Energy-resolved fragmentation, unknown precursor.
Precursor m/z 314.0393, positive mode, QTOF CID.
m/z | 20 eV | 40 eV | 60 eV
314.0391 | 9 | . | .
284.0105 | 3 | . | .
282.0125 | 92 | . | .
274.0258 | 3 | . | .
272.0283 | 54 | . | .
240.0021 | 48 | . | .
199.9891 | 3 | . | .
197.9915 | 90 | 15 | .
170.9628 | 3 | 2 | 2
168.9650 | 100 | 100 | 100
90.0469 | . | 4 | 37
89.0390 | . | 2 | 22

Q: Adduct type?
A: [M+H]+
Q: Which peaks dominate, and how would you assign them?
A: 282.0125 C12H13BrNO2+, 272.0283 C11H15BrNO2+, 240.0021 C10H11BrNO+, 197.9915 C8H9BrN+, 168.9650 C7H6Br+, 90.0469 C7H6+, 89.0390 C7H5+
Q: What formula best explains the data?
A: C13H16BrNO3
Q: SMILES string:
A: COC(=O)CCN(Cc1cccc(Br)c1)C(C)=O
